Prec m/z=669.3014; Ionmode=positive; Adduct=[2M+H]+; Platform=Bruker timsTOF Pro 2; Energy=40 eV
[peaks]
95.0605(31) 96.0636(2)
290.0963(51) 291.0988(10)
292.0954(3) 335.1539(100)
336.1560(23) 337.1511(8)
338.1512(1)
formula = C16H22N4O2S
groups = aniline nitrogen; sulfonamide; benzene ring; imidazole
smiles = n1ccn(C)c1CN1CCCc2ccc(S(=O)(=O)N(C)C)cc21
name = N,N-dimethyl-1-[(1-methyl-1H-imidazol-2-yl)methyl]-1,2,3,4-tetrahydroquinoline-7-sulfonamide
